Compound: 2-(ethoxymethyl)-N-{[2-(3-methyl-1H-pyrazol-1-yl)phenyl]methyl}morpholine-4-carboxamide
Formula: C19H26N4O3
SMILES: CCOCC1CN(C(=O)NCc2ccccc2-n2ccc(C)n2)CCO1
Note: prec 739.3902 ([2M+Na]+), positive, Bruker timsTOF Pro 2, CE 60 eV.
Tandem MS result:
+++ [>30%]:
381.190
++ [5-30%]:
236.079
+ [<5%]:
168.100
Collision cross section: 261.0
